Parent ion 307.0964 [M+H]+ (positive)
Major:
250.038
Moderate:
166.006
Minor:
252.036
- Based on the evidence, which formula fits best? C14H15ClN4O2
- Determine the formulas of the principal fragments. 250.038 C11H9ClN3O2+; 166.006 C8H5ClNO+
- SMILES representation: C1CC1NC(=O)c1ccc(NCc2nc(C)no2)cc1Cl
- MS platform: Bruker timsTOF Pro 2
- Collision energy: 20 eV
